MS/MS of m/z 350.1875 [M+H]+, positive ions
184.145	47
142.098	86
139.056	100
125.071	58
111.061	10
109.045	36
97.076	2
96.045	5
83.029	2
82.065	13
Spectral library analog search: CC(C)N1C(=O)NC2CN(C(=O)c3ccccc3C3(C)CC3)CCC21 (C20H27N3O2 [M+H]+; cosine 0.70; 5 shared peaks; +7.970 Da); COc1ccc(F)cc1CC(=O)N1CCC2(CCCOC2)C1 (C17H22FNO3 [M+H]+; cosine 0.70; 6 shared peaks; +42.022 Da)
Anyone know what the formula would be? C18H24FN3O3
Predicted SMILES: c1cc(F)cc(CC(=O)N2CCC3C(C2)NC(=O)N3C(C)C)c1OC
Instrument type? Bruker timsTOF Pro 2
Collision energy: 40 eV
CCS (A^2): 175.8
